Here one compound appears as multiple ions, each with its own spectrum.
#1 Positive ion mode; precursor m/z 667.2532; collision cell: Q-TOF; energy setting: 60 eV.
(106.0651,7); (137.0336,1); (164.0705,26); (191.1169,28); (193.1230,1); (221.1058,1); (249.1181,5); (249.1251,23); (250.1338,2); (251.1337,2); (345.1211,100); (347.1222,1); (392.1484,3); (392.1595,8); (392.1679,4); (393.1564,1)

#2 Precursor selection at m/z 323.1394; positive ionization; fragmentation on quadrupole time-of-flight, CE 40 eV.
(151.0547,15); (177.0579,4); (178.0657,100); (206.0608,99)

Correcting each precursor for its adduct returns 322.1320 from 667.2532 as [2M+Na]+, 322.1321 from 323.1394 as [M+H]+.
Provide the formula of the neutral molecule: C19H18N2O3. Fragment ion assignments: from the [2M+Na]+ precursor, 345.1211 C19H18N2NaO3+, 164.0705 C9H10NO2+, 106.0651 C7H8N+. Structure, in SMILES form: N#Cc1ccccc1-c1ccccc1C(=O)NCC1COCCO1.
